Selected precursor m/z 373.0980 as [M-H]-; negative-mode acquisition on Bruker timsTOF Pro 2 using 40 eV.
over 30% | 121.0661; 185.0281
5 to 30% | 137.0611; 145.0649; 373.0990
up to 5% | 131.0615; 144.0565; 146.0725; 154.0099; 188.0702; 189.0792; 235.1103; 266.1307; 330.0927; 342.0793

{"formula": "C17H18N4O4S", "smiles": "COCc1cccc(S(=O)(=O)Nc2cccc(-n3cn[nH]c3=O)c2C)c1"}
